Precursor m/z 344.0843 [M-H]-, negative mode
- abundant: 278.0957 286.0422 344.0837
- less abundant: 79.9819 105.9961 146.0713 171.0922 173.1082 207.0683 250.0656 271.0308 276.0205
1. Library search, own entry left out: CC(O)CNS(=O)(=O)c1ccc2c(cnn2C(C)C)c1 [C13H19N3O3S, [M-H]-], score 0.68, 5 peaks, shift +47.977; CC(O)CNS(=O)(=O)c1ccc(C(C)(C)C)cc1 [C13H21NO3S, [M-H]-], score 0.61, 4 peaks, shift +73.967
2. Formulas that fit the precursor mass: C14H20ClN3O3S (+0.5 ppm), C23H11N3O (+4.0 ppm), C19H17ClFNO2 (-4.7 ppm), C11H15F4N3O5 (-9.3 ppm), C15H10F3N7 (-9.9 ppm); 86 CHNOPSFCl formulas within 10 ppm
3. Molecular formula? C14H20ClN3O3S
4. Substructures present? alcohol, sulfonamide, pyridine, piperidine, aryl chloride
5. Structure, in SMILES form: S(=O)(=O)(c1cnc(NCCCO)c(Cl)c1)N1CCCC2CC21
6. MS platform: Bruker timsTOF Pro 2
7. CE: 40 eV
8. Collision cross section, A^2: 182.6
